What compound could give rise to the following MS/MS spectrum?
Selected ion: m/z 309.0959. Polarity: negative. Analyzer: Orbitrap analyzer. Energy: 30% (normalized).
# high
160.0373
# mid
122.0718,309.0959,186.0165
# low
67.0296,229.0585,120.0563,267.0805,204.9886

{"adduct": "[M-H]-", "formula": "C14H13F3N4O", "smiles": "O=C(Nc1ccccc1C(F)(F)F)N1CCn2cncc2C1"}
